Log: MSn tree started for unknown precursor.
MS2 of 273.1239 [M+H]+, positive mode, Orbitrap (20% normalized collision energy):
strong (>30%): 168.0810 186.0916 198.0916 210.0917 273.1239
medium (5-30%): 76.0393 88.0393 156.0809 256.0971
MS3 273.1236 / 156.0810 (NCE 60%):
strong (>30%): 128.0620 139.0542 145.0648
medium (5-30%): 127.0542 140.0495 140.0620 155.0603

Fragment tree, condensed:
C15H17N2O3+, minus C4H7NO3 gives C11H10N+
formula	C15H16N2O3
smiles	C(N)(CNc1ccc2cc(C(C)=O)ccc2c1)C(=O)O
name	L-ANAP
